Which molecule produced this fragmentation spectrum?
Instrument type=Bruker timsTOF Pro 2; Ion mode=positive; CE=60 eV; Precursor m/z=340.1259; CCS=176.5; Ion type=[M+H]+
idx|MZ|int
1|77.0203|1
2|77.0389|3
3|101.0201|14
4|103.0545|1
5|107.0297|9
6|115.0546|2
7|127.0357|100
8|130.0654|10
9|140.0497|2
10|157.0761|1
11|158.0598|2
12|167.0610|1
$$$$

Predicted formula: C19H15F2N3O. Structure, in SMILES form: N#CC1CN(Cc2cccc(F)c2F)CC12C(=O)Nc1ccccc12.
